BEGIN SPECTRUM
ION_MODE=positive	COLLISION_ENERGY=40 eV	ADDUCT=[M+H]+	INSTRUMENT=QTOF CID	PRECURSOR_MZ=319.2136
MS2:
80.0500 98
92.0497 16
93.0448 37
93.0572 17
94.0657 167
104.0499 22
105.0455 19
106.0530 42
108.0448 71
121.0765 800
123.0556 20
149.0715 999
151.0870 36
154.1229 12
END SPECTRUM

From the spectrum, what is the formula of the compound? C17H26N4O2
Best-matching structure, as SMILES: CC1C(N2CCOCC2)CCN1C(=O)c1cn(C)nc1C1CC1
